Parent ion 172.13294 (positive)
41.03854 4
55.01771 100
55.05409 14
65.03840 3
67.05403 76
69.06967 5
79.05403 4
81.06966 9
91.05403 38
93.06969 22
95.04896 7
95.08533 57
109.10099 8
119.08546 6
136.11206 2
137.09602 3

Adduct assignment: [M+H]+. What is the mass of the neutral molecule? 171.1259. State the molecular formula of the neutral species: C9H17NO2. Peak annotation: 95.08533 C7H11+, 93.06969 C7H9+, 67.05403 C5H7+, 55.05409 C4H7+, 55.01771 C3H3O+. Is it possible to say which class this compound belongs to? Amino acids, peptides, and analogues. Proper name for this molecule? gabapentin. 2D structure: OC(=O)CC1(CN)CCCCC1. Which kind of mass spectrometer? Orbitrap ID-X. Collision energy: 60% (normalized).
